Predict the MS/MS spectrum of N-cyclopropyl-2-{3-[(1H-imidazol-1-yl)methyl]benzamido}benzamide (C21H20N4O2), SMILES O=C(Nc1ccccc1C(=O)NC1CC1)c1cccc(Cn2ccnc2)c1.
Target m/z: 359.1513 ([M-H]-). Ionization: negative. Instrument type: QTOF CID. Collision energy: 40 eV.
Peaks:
s, >30%	67.0302 145.0408 157.0777 201.0670 240.1138 276.1141 301.1095
m, 5-30%	118.0301 208.0764 261.1019 300.1036 359.1508
w, <5%	161.0371 234.0782 272.0831 341.1375
CCS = 193.0
